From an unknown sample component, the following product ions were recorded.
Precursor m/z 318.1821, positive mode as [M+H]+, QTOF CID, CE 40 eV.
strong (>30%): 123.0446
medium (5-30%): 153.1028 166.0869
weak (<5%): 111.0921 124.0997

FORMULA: C17H23N3O3
SMILES: n1(C)nc(C)c(C2COCCN2C(=O)c2ccc(CC)o2)c1C
